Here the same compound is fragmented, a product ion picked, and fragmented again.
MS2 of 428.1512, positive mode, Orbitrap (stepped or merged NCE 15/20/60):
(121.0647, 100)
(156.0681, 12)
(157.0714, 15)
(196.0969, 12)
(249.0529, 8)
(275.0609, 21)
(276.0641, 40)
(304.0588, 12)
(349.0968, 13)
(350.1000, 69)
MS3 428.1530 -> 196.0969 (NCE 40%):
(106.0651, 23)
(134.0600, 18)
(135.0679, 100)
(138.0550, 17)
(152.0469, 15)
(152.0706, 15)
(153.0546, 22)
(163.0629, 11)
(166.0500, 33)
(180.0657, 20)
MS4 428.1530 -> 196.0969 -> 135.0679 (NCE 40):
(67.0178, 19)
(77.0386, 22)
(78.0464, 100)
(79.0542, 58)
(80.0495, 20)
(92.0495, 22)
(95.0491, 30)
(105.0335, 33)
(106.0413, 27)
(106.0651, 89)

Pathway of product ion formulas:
C23H26NO5S+ -(C13H12O2S)-> C10H14NO3+ -(C2H5O2)-> C8H9NO+
By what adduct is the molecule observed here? [M+H]+. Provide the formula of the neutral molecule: C23H25NO5S. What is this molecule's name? VII-31. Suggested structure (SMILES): COc1ccc(CN(C(=O)Cc2cccs2)c2cc(OC)c(OC)c(OC)c2)cc1.
